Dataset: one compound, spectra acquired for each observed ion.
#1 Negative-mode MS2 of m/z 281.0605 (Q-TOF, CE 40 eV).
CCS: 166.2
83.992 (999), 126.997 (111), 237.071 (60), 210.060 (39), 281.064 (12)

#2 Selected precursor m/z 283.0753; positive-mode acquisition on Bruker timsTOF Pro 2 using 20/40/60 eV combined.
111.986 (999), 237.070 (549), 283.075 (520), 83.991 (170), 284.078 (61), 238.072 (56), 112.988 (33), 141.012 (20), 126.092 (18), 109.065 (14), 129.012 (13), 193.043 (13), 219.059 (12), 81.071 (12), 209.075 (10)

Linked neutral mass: 282.0678 from 281.0605 as [M-H]-; 282.0680 from 283.0753 as [M+H]+
Molecular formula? C12H14N2O4S
For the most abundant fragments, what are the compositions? from the [M-H]- precursor, 237.071 C11H13N2O2S-; 126.997 C4H3N2OS-; 83.992 C3H2NS-
Structure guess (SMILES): O=C(c1cscn1)N1CC2COCCC2(C(=O)O)C1
